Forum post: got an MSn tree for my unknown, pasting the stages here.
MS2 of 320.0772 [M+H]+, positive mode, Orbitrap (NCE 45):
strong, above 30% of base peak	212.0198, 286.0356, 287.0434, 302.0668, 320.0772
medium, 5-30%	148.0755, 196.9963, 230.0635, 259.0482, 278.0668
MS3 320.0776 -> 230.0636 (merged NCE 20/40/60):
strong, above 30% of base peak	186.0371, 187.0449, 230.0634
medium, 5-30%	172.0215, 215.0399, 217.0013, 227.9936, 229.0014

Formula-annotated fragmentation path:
C16H18NO2S2+ -(C3H6OS)-> C13H12NOS+
formula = C16H17NO2S2
smiles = COc1ccc(-n2c(C)cc(SC)c(C(C)=O)c2=S)cc1
